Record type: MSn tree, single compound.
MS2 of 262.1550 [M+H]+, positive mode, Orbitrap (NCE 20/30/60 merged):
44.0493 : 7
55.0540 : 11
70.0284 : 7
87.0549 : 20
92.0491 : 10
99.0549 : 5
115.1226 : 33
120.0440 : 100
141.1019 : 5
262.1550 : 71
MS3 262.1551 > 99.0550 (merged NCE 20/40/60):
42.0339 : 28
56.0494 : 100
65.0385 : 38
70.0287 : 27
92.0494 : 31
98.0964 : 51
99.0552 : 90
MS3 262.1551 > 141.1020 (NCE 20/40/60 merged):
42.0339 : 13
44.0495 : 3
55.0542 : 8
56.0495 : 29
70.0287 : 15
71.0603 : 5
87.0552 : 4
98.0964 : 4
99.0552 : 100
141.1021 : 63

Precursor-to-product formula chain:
C14H20N3O2+ -(C10H13NO)-> C4H7N2O+
C14H20N3O2+ -(C7H7NO)-> C7H13N2O+
1. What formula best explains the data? C14H19N3O2
2. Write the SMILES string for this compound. c1(CC(=O)N2CCNC(=O)C2CCC)ccncc1
